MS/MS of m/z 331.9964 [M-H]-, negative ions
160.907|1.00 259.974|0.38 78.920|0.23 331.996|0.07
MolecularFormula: C12H16BrNO3S
Peak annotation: 259.974 C9H11BrNOS-; 160.907 C4H2BrS-; 78.920 Br-
Propose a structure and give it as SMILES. O=C(c1cc(Br)cs1)N(CCC(=O)O)CC(C)C
Structure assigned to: 3-[1-(4-bromothiophen-2-yl)-N-(2-methylpropyl)formamido]propanoic acid
Instrument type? Bruker timsTOF Pro 2
Which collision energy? stepped 20/40/60 eV
CCS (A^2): 171.6
